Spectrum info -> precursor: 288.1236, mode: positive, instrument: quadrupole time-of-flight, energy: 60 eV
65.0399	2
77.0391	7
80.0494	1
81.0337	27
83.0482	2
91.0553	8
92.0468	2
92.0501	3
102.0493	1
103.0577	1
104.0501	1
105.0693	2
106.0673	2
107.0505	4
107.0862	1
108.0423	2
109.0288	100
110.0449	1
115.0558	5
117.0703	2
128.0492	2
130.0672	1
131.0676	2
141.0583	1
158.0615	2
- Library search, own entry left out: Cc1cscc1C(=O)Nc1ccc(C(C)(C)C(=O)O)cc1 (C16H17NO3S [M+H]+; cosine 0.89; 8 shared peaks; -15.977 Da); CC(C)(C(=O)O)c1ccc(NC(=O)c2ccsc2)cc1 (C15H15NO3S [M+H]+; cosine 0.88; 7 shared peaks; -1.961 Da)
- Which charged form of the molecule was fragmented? [M+H]+
- Which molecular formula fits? C16H17NO4
- Proposed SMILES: Cc1cc(C(=O)Nc2ccc(C(C)(C)C(=O)O)cc2)co1
- What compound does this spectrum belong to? 2-methyl-2-[4-(5-methylfuran-3-amido)phenyl]propanoic acid
